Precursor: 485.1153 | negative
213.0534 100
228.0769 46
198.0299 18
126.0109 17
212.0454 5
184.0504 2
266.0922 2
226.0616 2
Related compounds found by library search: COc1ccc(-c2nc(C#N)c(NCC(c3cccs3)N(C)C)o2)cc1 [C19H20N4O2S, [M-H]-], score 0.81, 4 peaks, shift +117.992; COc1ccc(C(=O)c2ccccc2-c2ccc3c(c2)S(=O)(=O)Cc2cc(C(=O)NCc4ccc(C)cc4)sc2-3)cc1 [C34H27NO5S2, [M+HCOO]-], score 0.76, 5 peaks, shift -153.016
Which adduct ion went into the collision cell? [M+Cl]-
Formulas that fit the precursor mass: C24H23ClN4O3 (+0.1 ppm), C20H32FO4PS2 (-1.0 ppm), C16H20FN10O3P (+3.9 ppm); 137 CHNOPSFCl formulas within 5 ppm
Formula: C24H23ClN4O3
Parent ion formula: C24H23Cl2N4O3-
Key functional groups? amide; methoxy; nitrile; benzene ring; pyridine; piperidine; aryl chloride
Canonical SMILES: c1(OC)cc2ncc(C#N)c(N3CCC(C(=O)Nc4cccc(Cl)c4)CC3)c2cc1OC
Give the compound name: N-(3-CHLOROPHENYL)-1-(3-CYANO-6,7-DIMETHOXYQUINOLIN-4-YL)PIPERIDINE-4-CARBOXAMIDE
Instrument: Orbitrap ID-X
Energy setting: NCE 60
